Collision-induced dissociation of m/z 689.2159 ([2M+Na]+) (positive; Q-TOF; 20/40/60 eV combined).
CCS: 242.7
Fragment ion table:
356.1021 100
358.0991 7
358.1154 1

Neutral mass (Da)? 333.1123. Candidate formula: C14H18F3N3OS.
